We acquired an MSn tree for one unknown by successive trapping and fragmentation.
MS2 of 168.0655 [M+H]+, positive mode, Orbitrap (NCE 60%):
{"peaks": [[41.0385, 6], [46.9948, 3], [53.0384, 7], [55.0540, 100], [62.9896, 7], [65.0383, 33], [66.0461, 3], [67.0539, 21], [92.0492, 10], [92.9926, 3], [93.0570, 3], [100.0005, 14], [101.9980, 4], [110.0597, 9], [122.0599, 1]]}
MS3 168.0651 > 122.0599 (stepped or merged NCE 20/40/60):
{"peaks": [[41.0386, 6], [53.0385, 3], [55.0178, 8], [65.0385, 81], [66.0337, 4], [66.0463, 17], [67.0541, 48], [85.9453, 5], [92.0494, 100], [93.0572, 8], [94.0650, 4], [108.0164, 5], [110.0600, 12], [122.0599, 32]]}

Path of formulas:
C8H10NO3+ -(CH2O2)-> C7H8NO+
Composition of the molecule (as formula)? C8H9NO3. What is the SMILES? O=C(O)c1coc(CC2CC2)n1. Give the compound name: 2-(cyclopropylmethyl)-1,3-oxazole-4-carboxylic acid.
